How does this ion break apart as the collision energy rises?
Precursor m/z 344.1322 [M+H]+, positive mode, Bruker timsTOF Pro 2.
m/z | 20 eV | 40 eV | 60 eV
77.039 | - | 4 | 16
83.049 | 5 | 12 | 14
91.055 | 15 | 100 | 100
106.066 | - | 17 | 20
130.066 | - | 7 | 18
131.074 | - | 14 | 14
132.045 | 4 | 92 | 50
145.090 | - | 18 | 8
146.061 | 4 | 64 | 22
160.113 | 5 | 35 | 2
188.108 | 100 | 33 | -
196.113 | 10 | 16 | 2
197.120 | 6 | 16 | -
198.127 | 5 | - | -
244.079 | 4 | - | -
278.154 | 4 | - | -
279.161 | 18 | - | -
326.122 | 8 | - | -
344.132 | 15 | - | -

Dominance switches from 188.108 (C12H14NO+) to 91.055 (C7H7+) across the collision energy range.
FRAGMENTS: 188.108 C12H14NO+; 160.113 C11H14N+; 146.061 C9H8NO+; 145.090 C10H11N+; 132.045 C8H6NO+; 131.074 C9H9N+; 130.066 C9H8N+; 106.066 C7H8N+
FORMULA: C19H21NO3S
SMILES: CC1CC1C(=O)Nc1cccc(CS(=O)(=O)Cc2ccccc2)c1
